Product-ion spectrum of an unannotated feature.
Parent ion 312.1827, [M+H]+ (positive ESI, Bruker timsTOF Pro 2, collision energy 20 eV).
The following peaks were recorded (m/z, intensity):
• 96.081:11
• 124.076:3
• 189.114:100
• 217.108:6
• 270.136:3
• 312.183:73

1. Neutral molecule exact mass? 311.1746
2. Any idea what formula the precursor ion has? C17H22N5O+
3. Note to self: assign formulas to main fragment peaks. 217.108 C11H13N4O+; 189.114 C10H13N4+; 96.081 C6H10N+
4. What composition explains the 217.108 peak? C11H13N4O+
5. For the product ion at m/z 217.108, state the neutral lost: C6H9N
6. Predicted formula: C17H21N5O
7. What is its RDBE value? 10
8. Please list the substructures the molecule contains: secondary amine, pyridine, pyrrolidine
9. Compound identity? rac-(1R,5R)-1-{3-[5-(pyrrolidin-1-yl)pyridin-2-yl]-1,2,4-oxadiazol-5-yl}-3-azabicyclo[3.2.0]heptane
10. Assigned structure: c1cc(-c2noc(C34CCC3CNC4)n2)ncc1N1CCCC1
